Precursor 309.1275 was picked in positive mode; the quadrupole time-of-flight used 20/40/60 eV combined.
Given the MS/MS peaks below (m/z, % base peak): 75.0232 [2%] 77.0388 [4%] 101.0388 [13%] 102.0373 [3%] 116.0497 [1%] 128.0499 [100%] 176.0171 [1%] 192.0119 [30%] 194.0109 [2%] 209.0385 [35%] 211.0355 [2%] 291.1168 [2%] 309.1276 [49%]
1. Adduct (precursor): [M+H]+
2. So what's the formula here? C15H20N2O3S
3. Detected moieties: alcohol; sulfonamide; benzene ring; pyridine
4. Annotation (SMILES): c1ccc2cccnc2c1S(=O)(=O)NC(CO)CC(C)C
5. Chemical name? N-(1-hydroxy-4-methylpentan-2-yl)quinoline-8-sulfonamide
